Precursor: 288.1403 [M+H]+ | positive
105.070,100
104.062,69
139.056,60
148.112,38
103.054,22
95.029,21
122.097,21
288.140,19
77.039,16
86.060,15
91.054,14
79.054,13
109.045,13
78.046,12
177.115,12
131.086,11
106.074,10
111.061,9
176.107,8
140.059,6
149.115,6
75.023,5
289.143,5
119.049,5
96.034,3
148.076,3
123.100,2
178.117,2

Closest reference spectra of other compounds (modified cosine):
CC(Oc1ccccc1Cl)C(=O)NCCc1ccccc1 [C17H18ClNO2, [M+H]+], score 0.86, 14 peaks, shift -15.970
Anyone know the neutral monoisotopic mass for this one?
287.1322
Deduce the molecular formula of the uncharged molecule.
C17H18FNO2
The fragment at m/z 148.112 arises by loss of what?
C7H5FO2
Fingerprint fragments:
109.045 = fluorobenzyl, 91.054 = benzyl/tropylium, 77.039 = phenyl
Please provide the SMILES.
CC(Oc1ccc(F)cc1)C(=O)NCCc1ccccc1
Which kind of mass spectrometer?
Bruker timsTOF Pro 2
Which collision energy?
stepped 20/40/60 eV
CCS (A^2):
167.5
